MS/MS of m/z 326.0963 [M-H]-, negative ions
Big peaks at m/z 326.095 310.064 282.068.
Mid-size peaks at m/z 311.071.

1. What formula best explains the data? C17H17N3O2S
2. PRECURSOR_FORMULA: C17H16N3O2S-
3. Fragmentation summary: 311.071 C16H13N3O2S-, 310.064 C16H12N3O2S-, 282.068 C15H12N3OS-
4. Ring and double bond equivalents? 11
5. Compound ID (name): 3-amino-6,6-dimethyl-2-phenyl-3,5,6,8-tetrahydro-4H-pyrano[4',3':4,5]thieno[2,3-d]pyrimidin-4-one
6. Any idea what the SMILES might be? CC1(C)Cc2c(sc3nc(-c4ccccc4)n(N)c(=O)c23)CO1
7. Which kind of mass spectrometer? Orbitrap ID-X
8. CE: 45% (normalized)
